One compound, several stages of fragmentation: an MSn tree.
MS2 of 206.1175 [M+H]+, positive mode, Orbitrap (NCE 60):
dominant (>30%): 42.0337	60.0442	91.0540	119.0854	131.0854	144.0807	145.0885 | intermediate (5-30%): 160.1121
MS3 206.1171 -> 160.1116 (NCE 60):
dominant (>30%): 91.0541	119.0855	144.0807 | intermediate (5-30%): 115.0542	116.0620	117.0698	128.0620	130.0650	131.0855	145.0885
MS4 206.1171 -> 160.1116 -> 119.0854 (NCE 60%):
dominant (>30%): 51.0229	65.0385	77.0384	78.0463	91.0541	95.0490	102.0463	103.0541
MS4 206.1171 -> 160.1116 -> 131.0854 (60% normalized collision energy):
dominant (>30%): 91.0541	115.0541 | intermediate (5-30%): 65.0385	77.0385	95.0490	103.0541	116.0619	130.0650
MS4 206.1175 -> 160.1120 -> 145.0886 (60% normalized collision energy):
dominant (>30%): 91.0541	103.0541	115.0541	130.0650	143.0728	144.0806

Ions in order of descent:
C12H16NO2+ -(CH2O2)-> C11H14N+ -(C2H3N)-> C9H11+
C12H16NO2+ -(CH2O2)-> C11H14N+ -(CH3N)-> C10H11+
C12H16NO2+ -(CH2O2)-> C11H14N+ -(CH3)-> C10H11N+
Elemental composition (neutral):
C12H15NO2
Which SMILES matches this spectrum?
Cc1cccc2c1CCN(CC(=O)O)C2
